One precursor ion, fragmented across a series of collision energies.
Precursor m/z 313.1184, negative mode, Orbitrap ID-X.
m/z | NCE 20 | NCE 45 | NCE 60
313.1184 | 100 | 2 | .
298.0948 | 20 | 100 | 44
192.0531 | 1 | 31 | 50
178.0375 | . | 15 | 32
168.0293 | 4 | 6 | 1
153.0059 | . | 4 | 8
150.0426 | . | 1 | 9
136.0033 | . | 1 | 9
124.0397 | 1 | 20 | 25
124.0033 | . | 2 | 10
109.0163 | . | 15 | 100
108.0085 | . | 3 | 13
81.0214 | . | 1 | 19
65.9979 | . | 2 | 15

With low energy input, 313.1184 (C17H17N2O4-) is the prominent product ion; with high energy input, 109.0163 (C5H3NO2-) is.
ADDUCT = [M-H]-
FRAGMENTS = 298.0948 C16H14N2O4-, 192.0531 C9H8N2O3-, 178.0375 C8H6N2O3-, 124.0397 C6H6NO2-, 109.0163 C5H3NO2-, 108.0085 C5H2NO2-, 81.0214 C4H3NO-, 65.9979 C3NO-
FORMULA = C17H18N2O4
SMILES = COc1c[nH]c(C(=O)N2CCOC(c3ccccc3)C2)cc1=O
